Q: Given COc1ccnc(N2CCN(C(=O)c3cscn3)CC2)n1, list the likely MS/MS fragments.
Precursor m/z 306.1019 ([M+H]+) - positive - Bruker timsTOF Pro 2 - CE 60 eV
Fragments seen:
x 83.062; h 2.4 | x 83.991; h 34.5 | x 109.040; h 5.5 | x 111.002; h 30.0 | x 111.986; h 100.0 | x 152.083; h 4.0 | x 155.028; h 2.3
CCS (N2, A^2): 165.5
